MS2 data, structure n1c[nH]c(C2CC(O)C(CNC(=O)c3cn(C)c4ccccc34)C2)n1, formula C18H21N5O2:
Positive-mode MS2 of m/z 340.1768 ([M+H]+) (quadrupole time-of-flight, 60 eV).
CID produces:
77.0393 <7> [C6H5+], 103.0550 <19>, 128.0502 <5> [C9H6N+], 130.0658 <45> [C9H8N+], 158.0605 <100> [C10H8NO+]
